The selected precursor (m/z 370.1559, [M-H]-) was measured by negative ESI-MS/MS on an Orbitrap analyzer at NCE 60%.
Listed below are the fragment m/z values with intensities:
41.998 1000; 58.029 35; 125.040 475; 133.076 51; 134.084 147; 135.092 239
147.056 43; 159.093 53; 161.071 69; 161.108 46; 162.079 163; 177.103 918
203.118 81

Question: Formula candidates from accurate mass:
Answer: C18H22ClN7 (+1.8 ppm), C16H21N9S (-2.4 ppm), C12H23F6N3O3 (-3.2 ppm), C20H22FN3O3 (-3.6 ppm); 37 CHNOPSFCl formulas within 5 ppm
Question: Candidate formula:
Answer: C20H22FN3O3
Question: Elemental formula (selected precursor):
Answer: C20H21FN3O3-
Question: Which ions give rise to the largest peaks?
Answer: 177.103 C10H13N2O-; 162.079 C9H10N2O-; 135.092 C8H11N2-; 134.084 C8H10N2-; 41.998 CNO-
Question: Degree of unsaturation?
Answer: 11
Question: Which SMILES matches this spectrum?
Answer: CC(=O)Nc1c(C)cc(NC(=O)NC2COc3ccc(F)cc3C2)cc1C
Question: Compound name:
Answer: N-(4-{[(6-fluoro-3,4-dihydro-2H-1-benzopyran-3-yl)carbamoyl]amino}-2,6-dimethylphenyl)acetamide
